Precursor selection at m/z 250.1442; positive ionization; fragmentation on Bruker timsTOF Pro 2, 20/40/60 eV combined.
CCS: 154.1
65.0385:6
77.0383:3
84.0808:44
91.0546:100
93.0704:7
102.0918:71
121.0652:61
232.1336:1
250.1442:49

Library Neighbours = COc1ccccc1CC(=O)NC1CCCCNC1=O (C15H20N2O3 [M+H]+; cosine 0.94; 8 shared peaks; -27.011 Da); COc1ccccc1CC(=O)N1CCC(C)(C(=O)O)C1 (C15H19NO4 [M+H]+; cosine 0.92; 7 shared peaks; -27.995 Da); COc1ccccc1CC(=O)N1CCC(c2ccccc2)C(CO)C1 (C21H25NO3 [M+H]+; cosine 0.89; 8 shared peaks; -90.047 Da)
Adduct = [M+H]+
Neutral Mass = 249.1365
Formula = C14H19NO3
Fragments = 121.0652 C8H9O+; 102.0918 C5H12NO+; 91.0546 C7H7+
Smiles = COc1ccccc1CC(=O)N1CCCC(O)C1
